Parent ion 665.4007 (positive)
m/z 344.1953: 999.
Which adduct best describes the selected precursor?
[2M+Na]+
What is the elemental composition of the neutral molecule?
C17H27N3O3
Formula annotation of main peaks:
344.1953 C17H27N3NaO3+
MS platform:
Bruker timsTOF Pro 2
Collision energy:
40 eV
Collision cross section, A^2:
274.9
